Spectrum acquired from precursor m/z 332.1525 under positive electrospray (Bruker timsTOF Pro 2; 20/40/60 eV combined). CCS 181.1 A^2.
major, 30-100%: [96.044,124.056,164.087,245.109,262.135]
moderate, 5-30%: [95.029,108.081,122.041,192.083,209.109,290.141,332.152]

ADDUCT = [M+H]+
FORMULA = C16H18FN5O2
FRAGMENTS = 192.083 C11H11FNO+, 164.087 C10H11FN+, 124.056 C7H7FN+, 122.041 C7H5FN+, 96.044 C5H6NO+
GROUPS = amide, lactam, benzene ring, aryl fluoride
SMILES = c1ccc(F)cc1N1CCCC(n2cc(CNC(C)=O)nn2)C1=O
